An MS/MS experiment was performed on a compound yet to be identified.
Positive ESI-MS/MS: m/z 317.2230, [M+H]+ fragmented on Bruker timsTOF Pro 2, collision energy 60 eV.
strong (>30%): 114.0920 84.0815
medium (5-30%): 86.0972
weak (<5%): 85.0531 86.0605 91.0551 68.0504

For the [M+H]+ case the neutral comes to 317.2230 - 1.0073 = 316.2157 Da.
Taking C19H28N2O2 from the 12 candidates at 10 ppm (+2.0 ppm error, RDBE 7).
Interpretation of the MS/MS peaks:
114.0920 C6H12NO+, loss of C13H17NO
86.0972 C5H12N+, loss of C14H17NO2
85.0531 C4H7NO+, loss of C15H22NO
84.0815 C5H10N+, loss of C14H19NO2
Annotated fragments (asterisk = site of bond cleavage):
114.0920 *C1COCCN1CC
86.0972 *NCC1(*)CCC1
85.0531 *C1COCCN1*
84.0815 *NCC1(*)CCC1
The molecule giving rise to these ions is CCN1CCOCC1C(=O)NCC1(Cc2ccccc2)CCC1 (C19H28N2O2).
